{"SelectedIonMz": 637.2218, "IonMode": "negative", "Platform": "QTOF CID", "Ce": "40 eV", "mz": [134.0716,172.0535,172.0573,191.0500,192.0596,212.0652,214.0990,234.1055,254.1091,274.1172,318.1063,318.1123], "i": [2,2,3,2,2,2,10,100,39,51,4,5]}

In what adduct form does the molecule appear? [2M-H]-
Candidate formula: C13H16F3N3O3
Assigned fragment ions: 274.1172 C12H15F3N3O-; 214.0990 C12H12N3O-
Which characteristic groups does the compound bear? carboxylic acid; amide; pyrrolidine; pyrazole; trifluoromethyl
Propose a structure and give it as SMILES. CCCn1cc(C(=O)N2CCC(C(=O)O)(C(F)(F)F)C2)cn1
